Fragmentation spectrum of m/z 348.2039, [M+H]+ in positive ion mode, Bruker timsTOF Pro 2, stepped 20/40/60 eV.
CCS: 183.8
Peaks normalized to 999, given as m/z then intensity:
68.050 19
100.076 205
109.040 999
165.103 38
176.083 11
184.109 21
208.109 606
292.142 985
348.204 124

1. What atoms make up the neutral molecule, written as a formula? C17H25N5O3
2. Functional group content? amide; methoxy; pyrrolidine; pyrazole
3. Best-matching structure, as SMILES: COC1CC(c2nc(C)no2)N(C(=O)c2cc(C)n(C(C)(C)C)n2)C1
